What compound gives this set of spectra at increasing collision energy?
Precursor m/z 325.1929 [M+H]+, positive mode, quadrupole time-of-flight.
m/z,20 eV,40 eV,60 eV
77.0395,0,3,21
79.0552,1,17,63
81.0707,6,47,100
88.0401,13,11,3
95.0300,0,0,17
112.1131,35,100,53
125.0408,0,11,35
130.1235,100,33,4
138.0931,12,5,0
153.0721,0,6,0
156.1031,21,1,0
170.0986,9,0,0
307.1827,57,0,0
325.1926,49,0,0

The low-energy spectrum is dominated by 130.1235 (C7H16NO+), the high-energy spectrum by 81.0707 (C6H9+).
Q: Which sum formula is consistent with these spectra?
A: C17H25FN2O3
Q: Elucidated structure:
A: CC(COc1cccc(F)c1)NC(=O)N(C)CC1CCCC1O
